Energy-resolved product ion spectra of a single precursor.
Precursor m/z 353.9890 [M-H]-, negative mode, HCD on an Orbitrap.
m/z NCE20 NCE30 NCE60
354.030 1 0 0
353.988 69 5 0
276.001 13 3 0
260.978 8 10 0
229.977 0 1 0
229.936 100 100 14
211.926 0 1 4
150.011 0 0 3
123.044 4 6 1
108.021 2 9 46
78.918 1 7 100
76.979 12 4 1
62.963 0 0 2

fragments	229.936 C7H6BrNOP-, 76.979 CH2O2P-
formula	C14H15BrNO3P
smiles	COc1ccc(OP(C)(=O)Nc2cccc(Br)c2)cc1
name	4-methoxyphenyl N-(3-bromophenyl)-P-methylphosphonamidoate
